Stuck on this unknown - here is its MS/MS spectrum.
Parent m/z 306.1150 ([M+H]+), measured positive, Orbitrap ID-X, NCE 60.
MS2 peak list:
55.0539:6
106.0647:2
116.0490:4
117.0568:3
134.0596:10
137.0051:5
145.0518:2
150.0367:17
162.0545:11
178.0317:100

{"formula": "C16H19NO3S", "smiles": "Cn1c(=O)c([S+]([O-])C2CCCCC2)c(O)c2ccccc21"}
